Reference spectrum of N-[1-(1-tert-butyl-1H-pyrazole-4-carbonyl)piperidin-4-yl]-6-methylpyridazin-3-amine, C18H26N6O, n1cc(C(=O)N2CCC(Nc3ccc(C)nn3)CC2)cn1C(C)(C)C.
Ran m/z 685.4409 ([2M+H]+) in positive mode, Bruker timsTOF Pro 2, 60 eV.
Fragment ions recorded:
95.0243 = 76 (C4H3N2O+)
110.0711 = 7 (C5H8N3+)
151.0869 = 100 (C8H11N2O+)
178.0972 = 8 (C9H12N3O+)
193.1449 = 16 (C10H17N4+)
219.1239 = 22 (C11H15N4O+)
234.1629 = 4
260.1516 = 5
287.1621 = 70 (C14H19N6O+)
325.2120 = 4 (C18H25N6+)
343.2247 = 77 (C18H27N6O+)
CCS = 269.3
